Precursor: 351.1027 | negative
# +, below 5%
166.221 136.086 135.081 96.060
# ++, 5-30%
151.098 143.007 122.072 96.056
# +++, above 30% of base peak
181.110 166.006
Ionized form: [M-H]-
Molecular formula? C16H18ClFN4O2
Chemical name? 2-(2-chloro-6-fluorophenyl)-N-{[(2S,3S)-2-(5-methyl-4H-1,2,4-triazol-3-yl)oxolan-3-yl]methyl}acetamide
Best-matching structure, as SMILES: Cc1nnc(C2OCCC2CNC(=O)Cc2c(F)cccc2Cl)[nH]1
MS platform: Bruker timsTOF Pro 2
Collision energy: 40 eV
CCS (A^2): 190.7
